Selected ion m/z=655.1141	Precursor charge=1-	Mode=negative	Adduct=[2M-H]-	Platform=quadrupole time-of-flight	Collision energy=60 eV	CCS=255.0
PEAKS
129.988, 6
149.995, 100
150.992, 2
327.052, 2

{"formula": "C13H11F3N4OS", "rdbe": "9", "smiles": "O=C(Nc1nnc(C(F)F)s1)NC1CC1c1ccc(F)cc1", "name": "1-[5-(difluoromethyl)-1,3,4-thiadiazol-2-yl]-3-[(1R,2S)-2-(4-fluorophenyl)cyclopropyl]urea"}
